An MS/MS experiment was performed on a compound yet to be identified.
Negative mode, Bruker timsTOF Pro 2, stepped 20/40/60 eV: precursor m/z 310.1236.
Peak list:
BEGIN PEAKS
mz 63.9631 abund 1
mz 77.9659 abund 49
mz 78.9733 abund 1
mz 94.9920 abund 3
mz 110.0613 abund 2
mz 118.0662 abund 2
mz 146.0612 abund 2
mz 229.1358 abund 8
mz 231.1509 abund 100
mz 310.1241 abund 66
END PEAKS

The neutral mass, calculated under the [M-H]- assumption, is 310.1236 + 1.0073 = 311.1309 Da.
35 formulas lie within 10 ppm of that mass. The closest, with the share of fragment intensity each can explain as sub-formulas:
C14H21N3O3S +1.7 ppm, 100%
C11H22FN3O4S -2.0 ppm, 98%
C13H26ClNO3S -4.2 ppm, 98%
C10H20F2N5O2P -4.5 ppm, 98%
C8H22N7O2PS +5.0 ppm, 100%
Fragment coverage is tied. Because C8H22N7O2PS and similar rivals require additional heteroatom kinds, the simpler C14H21N3O3S is chosen (+1.7 ppm; RDBE 6).
Subformula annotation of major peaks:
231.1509 C14H19N2O-, loss of HNO2S
229.1358 C14H17N2O-, loss of H3NO2S
77.9659 NO2S-, loss of C14H20N2O
Observed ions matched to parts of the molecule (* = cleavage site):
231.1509 *N1CCC(C(=O)NCc2ccc(C)cc2)CC1
229.1358 *N1CCC(C(=O)NCc2ccc(C)cc2)CC1
77.9659 *S(N)(=O)=O
This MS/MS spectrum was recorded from Cc1ccc(CNC(=O)C2CCN(S(N)(=O)=O)CC2)cc1, which has the formula C14H21N3O3S.
